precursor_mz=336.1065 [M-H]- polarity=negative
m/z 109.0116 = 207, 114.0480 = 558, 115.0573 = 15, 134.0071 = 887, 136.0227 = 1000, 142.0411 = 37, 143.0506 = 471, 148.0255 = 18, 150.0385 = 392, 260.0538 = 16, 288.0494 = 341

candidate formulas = C11H21FN5O2PS (0.0 ppm), C20H19NO2S (+0.4 ppm), C17H21Cl2N3 (+7.5 ppm), C7H19Cl2F2N9 (+8.7 ppm); 61 CHNOPSFCl formulas within 10 ppm
formula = C20H19NO2S
smiles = CSc1ccc(CN(C)C(=O)c2cc3ccccc3cc2O)cc1
instrument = Bruker timsTOF Pro 2
collision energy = 60 eV
ccs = 186.9
